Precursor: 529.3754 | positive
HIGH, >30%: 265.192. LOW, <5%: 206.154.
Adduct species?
[2M+H]+
Molecule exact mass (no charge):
264.1838
Proposed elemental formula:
C15H24N2O2
Major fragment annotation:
265.192 C15H25N2O2+
Substructures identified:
amide
Assigned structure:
CC(=O)NC12CC3CC(C1)CC(C(=O)N(C)C)(C3)C2
Which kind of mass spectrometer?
Bruker timsTOF Pro 2
CE:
20 eV
Collision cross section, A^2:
221.9
